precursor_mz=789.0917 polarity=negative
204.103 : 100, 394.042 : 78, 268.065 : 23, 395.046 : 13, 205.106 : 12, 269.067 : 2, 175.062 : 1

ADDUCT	[2M-H]-
NEUTRAL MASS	395.0497
FORMULA	C17H17NO6S2
FRAGMENTS	268.065 C12H14NO4S-, 204.103 C12H14NO2-
RDBE	10
SMILES	O=S(=O)(c1cc(C(=O)O)cs1)N1CCCc2cc(C(=O)OCC)ccc21
INSTRUMENT	Bruker timsTOF Pro 2
COLLISION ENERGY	stepped 20/40/60 eV
CCS	255.4
